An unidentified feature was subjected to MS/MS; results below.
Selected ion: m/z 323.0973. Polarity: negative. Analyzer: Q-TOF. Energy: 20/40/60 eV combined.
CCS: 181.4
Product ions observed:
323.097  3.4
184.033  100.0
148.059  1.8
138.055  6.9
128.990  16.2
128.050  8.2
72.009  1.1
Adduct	[M-H]-
Formula	C16H18ClFN2O2
Smiles	O=C(NC1C=CC(CO)C1)NC1CC1c1ccc(Cl)c(F)c1
